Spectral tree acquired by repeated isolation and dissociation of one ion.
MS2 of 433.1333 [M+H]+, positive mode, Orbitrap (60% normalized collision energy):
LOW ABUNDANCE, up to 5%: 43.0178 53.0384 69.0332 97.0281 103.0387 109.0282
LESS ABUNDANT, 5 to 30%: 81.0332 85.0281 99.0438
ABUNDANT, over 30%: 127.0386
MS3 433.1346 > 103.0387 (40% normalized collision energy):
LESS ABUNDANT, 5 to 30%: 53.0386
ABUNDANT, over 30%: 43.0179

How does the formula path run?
C18H25O12+ -(C14H18O9)-> C4H7O3+
FORMULA: C18H24O12
CLASS: Saccharolipids
SMILES: Cc1occc(=O)c1OC1OC(COC(=O)CC(C)(O)CC(=O)O)C(O)C(O)C1O
NAME: Licoagroside B
MAIN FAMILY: Fabaceae
